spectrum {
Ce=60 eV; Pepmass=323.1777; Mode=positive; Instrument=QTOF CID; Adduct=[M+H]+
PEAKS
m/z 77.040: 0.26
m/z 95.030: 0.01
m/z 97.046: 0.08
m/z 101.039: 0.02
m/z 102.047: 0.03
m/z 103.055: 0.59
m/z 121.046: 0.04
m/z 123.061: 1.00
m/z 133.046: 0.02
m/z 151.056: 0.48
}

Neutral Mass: 322.1693
Candidate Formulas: C17H23FN2O3 (+3.6 ppm), C17H23F5 (-4.9 ppm), C17H26ClF3 (+9.0 ppm); 31 CHNOPSFCl formulas within 10 ppm
Formula: C17H23FN2O3
Fragments: 151.056 C9H8FO+, 123.061 C8H8F+, 121.046 C8H6F+, 97.046 C6H6F+
Smiles: C=CCC(CC)NC(=O)NCCc1cc(F)cc2c1OCOC2
